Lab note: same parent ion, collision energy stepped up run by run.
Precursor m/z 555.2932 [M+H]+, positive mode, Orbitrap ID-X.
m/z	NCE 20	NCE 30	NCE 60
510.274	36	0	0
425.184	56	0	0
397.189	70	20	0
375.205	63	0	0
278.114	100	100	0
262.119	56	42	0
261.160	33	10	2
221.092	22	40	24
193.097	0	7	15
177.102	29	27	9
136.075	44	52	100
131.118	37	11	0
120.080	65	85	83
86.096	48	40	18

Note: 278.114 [C13H16N3O4+] is the top peak at low CE, replaced by 136.075 [C8H10NO+] once the energy is high.
FRAGMENTS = 425.184 C22H25N4O5+; 397.189 C21H25N4O4+; 278.114 C13H16N3O4+; 262.119 C13H16N3O3+; 261.160 C15H21N2O2+; 221.092 C11H13N2O3+; 193.097 C10H13N2O2+; 177.102 C10H13N2O+
FORMULA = C28H38N6O6
SMILES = c1ccc(CC(NC(=O)CNC(=O)CNC(=O)C(N)Cc2ccc(O)cc2)C(=O)NC(CC(C)C)C(N)=O)cc1
NAME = Leu-Enkephalin amide
